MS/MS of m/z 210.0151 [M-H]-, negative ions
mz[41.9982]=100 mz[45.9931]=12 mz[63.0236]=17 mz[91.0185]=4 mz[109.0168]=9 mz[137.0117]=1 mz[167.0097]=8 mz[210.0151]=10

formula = C7H5N3O5
fragments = 167.0097 C6H3N2O4-, 45.9931 NO2-, 41.9982 CNO-
rdbe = 7
class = Nitrobenzenes
groups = amide, nitro, benzene ring
name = 3,5-Dinitrobenzamide
smiles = NC(=O)c1cc([N+](=O)[O-])cc([N+](=O)[O-])c1
instrument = Orbitrap ID-X, MSn scans merged into one pseudo-MS2
collision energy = merged NCE 15/20/40/60
